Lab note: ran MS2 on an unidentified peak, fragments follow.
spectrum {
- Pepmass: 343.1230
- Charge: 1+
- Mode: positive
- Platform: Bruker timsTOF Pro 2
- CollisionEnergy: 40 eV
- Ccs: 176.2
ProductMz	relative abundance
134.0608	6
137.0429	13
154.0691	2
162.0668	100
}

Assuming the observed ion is [M+H]+, M is 343.1230 - 1.0073 = 342.1157 Da.
formula_candidates=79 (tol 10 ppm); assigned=C17H18N4O2S; error=+2.0 ppm; rdbe=11
Proposed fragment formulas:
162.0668 C8H8N3O+, loss of C9H11NOS
137.0429 C8H9S+, loss of C9H10N4O2
These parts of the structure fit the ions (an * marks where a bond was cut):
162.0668 *Cc1c(C)[nH]c2ccnn2c1=O
137.0429 *CCCC(*)c1ccsc1
Best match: n12nccc1[nH]c(C)c(CC(=O)N1CCCC1c1ccsc1)c2=O [C17H18N4O2S]
